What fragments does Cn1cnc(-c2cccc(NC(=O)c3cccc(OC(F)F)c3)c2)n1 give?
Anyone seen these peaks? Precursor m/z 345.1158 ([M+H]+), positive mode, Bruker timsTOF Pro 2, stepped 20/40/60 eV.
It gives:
95.0300 230
143.0313 177 C7H5F2O+
171.0272 434 C8H5F2O2+
191.0615 95
221.0722 97
251.0938 137
259.0987 348
275.0938 81
277.1093 566
297.1157 125
325.1105 342 C17H14FN4O2+
345.1163 999 C17H15F2N4O2+
Collision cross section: 189.7
